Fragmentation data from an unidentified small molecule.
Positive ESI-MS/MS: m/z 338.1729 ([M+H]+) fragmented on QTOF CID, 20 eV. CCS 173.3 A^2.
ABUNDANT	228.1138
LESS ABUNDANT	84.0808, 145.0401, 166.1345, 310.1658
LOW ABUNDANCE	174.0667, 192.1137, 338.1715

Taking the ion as [M+H]+, the neutral mass is 338.1729 - 1.0073 = 337.1656 Da.
Of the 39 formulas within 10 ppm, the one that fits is C17H19N7O (+1.5 ppm, RDBE 12).
With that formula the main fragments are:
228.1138 C13H14N3O+, loss of C4H6N4
166.1345 C9H16N3+, loss of C8H4N4O
145.0401 C8H5N2O+, loss of C9H15N5
84.0808 C5H10N+, loss of C12H10N6O
Matched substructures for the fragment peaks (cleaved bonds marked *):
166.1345 *N1CCCC1Cn1cc(C)cn1
84.0808 *CC1CCCN1*
Formula C17H19N7O - structure Cc1cnn(CC2CCCN2C(=O)c2ccccc2-n2cnnn2)c1.
